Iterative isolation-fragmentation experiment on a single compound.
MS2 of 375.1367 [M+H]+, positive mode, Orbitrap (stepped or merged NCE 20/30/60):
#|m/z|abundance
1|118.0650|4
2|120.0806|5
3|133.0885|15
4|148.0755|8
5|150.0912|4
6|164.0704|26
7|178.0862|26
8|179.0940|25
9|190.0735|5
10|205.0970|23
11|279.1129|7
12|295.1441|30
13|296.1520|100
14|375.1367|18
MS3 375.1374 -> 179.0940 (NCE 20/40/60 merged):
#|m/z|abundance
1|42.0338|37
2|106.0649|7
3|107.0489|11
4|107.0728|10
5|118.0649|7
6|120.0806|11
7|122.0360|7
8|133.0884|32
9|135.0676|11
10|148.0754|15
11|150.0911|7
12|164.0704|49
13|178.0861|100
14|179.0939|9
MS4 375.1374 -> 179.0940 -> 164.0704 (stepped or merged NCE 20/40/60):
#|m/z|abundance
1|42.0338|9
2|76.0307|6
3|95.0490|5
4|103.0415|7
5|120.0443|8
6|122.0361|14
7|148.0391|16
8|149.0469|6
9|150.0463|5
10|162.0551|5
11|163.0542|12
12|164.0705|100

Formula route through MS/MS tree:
C19H23N2O4S+ -(C9H10NO2S)-> C10H13NO2+ -(CH3)-> C9H10NO2+
Q: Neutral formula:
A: C19H22N2O4S
Q: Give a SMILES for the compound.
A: COc1ccc(C2=NN(S(C)(=O)=O)C(c3cccc(C)c3)C2)cc1OC
